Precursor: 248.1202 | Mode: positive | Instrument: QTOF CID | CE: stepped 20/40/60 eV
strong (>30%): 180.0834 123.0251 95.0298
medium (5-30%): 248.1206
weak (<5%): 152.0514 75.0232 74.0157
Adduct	[M+H]+
Formula	C13H14FN3O
Smiles	O=C(NCCCn1ccnc1)c1cccc(F)c1
